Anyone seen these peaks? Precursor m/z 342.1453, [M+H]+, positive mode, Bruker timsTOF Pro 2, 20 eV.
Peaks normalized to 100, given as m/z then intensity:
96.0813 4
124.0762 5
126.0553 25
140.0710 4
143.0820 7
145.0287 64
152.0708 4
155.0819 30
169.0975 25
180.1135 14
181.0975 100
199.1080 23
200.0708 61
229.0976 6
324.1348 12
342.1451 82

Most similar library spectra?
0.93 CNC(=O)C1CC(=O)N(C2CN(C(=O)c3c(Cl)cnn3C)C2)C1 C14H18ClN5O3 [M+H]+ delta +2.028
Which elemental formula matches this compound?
C18H19N3O4
Major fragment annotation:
324.1348 C18H18N3O3+, 200.0708 C12H10NO2+, 181.0975 C9H13N2O2+, 180.1135 C9H14N3O+, 169.0975 C8H13N2O2+, 155.0819 C7H11N2O2+, 145.0287 C9H5O2+, 126.0553 C6H8NO2+
So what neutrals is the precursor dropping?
H2O (water) to 324.1348
Top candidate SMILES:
CNC(=O)C1CC(=O)N(C2CN(C(=O)c3cc4ccccc4o3)C2)C1
